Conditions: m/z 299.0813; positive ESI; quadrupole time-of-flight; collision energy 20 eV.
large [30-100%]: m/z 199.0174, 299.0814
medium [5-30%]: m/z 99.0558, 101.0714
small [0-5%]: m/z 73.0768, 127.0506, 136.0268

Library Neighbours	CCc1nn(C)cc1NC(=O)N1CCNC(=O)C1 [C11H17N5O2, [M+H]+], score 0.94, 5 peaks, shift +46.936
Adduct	[M+H]+
Neutral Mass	298.0736
Candidate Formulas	C11H20ClO5P (+1.1 ppm), C11H14N4O4S (+1.5 ppm), C10H19ClN2O4S (-4.6 ppm), C10H17F2N2O2PS (+8.0 ppm); 54 CHNOPSFCl formulas within 10 ppm
Formula	C11H14N4O4S
Precursor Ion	C11H15N4O4S+
Fragments	199.0174 C7H7N2O3S+, 127.0506 C5H7N2O2+, 101.0714 C4H9N2O+, 99.0558 C4H7N2O+
Rdbe	7
Groups	lactam, sulfone, urea, pyridine, piperazine
Smiles	CS(=O)(=O)c1ccc(NC(=O)N2CCNC(=O)C2)cn1
